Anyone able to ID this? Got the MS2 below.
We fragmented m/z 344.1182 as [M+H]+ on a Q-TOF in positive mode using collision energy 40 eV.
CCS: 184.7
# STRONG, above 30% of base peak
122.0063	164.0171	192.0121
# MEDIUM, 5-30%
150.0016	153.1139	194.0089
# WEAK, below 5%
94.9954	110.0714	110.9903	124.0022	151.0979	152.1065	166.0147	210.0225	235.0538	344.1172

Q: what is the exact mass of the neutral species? 343.1103
Label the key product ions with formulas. 192.0121 C9H6NO2S+, 164.0171 C8H6NOS+, 153.1139 C7H13N4+, 150.0016 C7H4NOS+, 122.0063 C6H4NS+
Product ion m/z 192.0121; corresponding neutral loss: C7H12N4
Formula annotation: C16H17N5O2S
Moieties: amide, thiophene
Can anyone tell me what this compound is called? 4-{3-ethyl-5H,6H,7H,8H-[1,2,4]triazolo[4,3-a]pyrazine-7-carbonyl}-5-methyl-2-(thiophen-2-yl)-1,3-oxazole
Predicted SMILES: CCc1nnc2n1CCN(C(=O)c1nc(-c3cccs3)oc1C)C2
